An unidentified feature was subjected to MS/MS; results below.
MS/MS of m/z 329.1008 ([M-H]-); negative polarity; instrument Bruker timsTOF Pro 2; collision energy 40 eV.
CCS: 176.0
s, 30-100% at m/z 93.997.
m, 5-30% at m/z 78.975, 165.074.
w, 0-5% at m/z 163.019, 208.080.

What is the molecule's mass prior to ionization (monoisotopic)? 330.1072. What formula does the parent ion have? C14H21N2O3S2-. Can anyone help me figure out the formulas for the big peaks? 165.074 C10H13S-; 93.997 CH4NO2S-; 78.975 HNO2S-. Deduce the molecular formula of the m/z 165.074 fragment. C10H13S-. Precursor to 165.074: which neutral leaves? C4H8N2O3S. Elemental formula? C14H22N2O3S2. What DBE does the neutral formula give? 5. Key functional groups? amide, sulfonamide, thiophene. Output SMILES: CS(=O)(=O)NCCNC(=O)C1(c2cccs2)CCCCC1.
